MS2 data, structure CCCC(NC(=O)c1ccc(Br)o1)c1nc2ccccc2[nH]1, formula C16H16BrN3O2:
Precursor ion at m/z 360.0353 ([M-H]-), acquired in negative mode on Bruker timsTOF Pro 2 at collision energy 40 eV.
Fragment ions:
BEGIN PEAKS
187.9348(5)
186.1032(3)
171.0934(100)
156.0689(11)
130.0521(2)
117.0455(8)
78.9192(37)
END PEAKS
Collision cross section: 181.8
